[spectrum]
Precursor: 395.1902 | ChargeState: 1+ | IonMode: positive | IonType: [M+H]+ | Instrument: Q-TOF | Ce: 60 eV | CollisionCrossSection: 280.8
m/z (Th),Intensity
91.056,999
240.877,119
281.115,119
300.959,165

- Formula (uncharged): C21H28ClFN2O2
- Proposed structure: C1CCC(CNC(=O)N2CCC(O)(C3CC3)CC2)(c2cccc(Cl)c2F)C1
